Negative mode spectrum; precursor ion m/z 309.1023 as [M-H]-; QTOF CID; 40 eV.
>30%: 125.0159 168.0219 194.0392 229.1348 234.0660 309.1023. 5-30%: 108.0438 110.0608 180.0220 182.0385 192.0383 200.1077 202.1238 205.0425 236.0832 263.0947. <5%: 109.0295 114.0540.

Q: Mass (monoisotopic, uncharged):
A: 310.1084
Q: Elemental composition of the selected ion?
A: C15H18ClN2O3-
Q: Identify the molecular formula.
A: C15H19ClN2O3
Q: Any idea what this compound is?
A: 2-{[1-(4-chloro-3-methylbenzoyl)-3-methylpyrrolidin-3-yl]amino}acetic acid
Q: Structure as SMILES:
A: Cc1cc(C(=O)N2CCC(C)(NCC(=O)O)C2)ccc1Cl
